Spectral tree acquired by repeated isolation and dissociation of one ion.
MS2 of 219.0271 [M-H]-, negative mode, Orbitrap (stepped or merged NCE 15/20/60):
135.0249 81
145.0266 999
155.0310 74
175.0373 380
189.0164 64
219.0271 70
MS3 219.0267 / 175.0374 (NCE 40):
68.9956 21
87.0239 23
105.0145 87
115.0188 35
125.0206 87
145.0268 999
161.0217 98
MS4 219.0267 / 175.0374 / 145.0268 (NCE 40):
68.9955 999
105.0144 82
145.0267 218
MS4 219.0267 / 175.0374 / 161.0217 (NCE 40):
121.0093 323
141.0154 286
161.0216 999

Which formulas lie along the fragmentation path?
C9H6F3O3-, minus CO2 gives C8H6F3O-, minus CH2O gives C7H4F3-
C9H6F3O3-, minus CO2 gives C8H6F3O-, minus CH2 gives C7H4F3O-
1. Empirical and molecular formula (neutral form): C9H7F3O3
2. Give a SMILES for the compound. C(=O)(O)c1ccc(C(F)(F)F)cc1OC
